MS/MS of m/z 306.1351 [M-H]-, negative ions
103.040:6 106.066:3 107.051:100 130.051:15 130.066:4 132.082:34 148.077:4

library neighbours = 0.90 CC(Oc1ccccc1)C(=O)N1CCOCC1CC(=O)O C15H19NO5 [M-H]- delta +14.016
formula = C16H21NO5
groups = carboxylic acid; amide; benzene ring; morpholine
smiles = C(=O)(O)C1CN(C(=O)C(CC)Oc2cccc(C)c2)CCO1
instrument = Bruker timsTOF Pro 2
collision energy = 40 eV
ccs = 173.6
